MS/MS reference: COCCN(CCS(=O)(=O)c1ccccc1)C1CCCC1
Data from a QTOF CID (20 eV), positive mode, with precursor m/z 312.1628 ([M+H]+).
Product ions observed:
strong (>30%): 212.0745 [C10H14NO2S+] 244.1007 [C11H18NO3S+] 312.1633 [C16H26NO3S+]
weak (<5%): 280.1380 [C15H22NO2S+]
